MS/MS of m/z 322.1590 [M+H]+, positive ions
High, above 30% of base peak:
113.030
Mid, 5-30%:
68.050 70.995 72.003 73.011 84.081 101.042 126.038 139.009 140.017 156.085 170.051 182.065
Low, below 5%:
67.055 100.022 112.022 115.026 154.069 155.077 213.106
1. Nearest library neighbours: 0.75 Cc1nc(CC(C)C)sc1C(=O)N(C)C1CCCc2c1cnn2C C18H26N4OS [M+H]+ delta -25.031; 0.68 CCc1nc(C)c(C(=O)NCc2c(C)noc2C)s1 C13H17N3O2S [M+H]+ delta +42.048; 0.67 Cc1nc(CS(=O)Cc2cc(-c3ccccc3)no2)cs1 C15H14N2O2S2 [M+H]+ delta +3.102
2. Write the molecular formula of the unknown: C16H23N3O2S
3. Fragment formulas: 156.085 C8H14NS+; 113.030 C5H7NS+; 84.081 C5H10N+
4. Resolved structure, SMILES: CCCCc1nc(C)c(C(=O)N(C)Cc2c(C)noc2C)s1
5. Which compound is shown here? 2-butyl-N-[(3,5-dimethyl-1,2-oxazol-4-yl)methyl]-N,4-dimethyl-1,3-thiazole-5-carboxamide
6. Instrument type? Bruker timsTOF Pro 2
7. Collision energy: 60 eV
8. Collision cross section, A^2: 179.4
